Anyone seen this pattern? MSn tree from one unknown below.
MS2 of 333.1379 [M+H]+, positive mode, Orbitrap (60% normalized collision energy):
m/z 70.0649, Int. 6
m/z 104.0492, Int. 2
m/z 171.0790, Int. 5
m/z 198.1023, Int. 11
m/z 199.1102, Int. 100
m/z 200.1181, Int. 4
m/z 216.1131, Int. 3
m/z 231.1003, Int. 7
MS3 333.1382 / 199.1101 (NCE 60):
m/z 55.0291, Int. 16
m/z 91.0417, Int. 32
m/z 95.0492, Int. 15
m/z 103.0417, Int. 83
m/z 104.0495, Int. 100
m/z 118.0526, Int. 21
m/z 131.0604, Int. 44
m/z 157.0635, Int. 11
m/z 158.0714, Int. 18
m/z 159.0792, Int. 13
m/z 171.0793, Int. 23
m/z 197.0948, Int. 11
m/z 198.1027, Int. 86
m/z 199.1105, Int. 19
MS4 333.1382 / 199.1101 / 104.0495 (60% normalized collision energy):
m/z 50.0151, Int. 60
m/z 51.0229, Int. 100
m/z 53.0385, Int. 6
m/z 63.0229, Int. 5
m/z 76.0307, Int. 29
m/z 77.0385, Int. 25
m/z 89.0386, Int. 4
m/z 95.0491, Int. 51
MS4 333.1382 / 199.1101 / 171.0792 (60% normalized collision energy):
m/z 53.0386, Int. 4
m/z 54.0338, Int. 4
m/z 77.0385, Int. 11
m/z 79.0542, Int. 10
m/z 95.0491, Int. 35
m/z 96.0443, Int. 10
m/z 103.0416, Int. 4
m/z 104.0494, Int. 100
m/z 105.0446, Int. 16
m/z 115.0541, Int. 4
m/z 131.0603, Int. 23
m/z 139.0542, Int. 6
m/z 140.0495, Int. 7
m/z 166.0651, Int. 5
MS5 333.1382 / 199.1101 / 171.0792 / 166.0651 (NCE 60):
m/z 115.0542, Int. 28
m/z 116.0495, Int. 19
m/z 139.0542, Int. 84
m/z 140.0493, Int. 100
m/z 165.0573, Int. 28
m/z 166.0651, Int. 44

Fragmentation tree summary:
C16H21N4O2S+, minus C4H8NO2S gives C12H13N3+, minus C2H4 gives C10H9N3+
formula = C16H20N4O2S
smiles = O=S(=O)(c1cccc(-c2nnc3n2CCCC3)c1)N1CCCC1
